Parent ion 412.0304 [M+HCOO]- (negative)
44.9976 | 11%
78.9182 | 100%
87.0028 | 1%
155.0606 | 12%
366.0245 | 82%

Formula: C18H14BrN3O
Diagnostic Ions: 78.9182 = bromide
Smiles: n1cccc(-c2ccc(C(=O)NCc3ccccc3Br)cn2)c1
Name: N-[(2-BROMOPHENYL)METHYL]-[2,3'-BIPYRIDINE]-5-CARBOXAMIDE
Instrument: Orbitrap ID-X
Collision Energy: stepped or merged NCE 15/20/60
